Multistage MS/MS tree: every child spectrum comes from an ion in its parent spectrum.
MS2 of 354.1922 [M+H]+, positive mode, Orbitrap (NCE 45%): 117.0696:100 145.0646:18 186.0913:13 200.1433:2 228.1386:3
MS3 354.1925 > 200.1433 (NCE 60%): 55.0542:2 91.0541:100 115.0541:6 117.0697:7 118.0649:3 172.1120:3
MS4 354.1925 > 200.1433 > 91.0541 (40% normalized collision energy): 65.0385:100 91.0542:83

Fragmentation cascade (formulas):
C19H24N5O2+ -(C5H6N4O2)-> C14H18N+ -(C7H11N)-> C7H7+
Neutral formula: C19H23N5O2. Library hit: 5-amino-1-[1-(1-phenylcyclopropanecarbonyl)piperidin-4-yl]-1H-imidazole-4-carboxamide. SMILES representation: NC(=O)c1ncn(C2CCN(C(=O)C3(c4ccccc4)CC3)CC2)c1N.
